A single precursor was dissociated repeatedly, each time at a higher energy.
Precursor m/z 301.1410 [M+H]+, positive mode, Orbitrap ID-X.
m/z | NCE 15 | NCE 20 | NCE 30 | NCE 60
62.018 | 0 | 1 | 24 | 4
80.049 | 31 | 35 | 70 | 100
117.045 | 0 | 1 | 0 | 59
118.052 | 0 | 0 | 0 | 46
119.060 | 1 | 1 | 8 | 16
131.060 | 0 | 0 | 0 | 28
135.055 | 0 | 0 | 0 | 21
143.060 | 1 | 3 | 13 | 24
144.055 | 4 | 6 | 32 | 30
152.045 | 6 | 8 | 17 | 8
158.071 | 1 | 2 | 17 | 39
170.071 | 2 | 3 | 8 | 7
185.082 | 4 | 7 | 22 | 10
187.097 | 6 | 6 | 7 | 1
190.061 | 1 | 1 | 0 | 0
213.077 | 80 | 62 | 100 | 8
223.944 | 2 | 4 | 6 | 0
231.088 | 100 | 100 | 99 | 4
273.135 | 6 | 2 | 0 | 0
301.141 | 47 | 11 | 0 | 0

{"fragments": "143.060 C9H7N2+; 80.049 C5H6N+", "formula": "C14H16N6O2", "smiles": "CC1=C(C(=O)OC(C)C)C(c2cccnc2)n2nnnc2N1"}
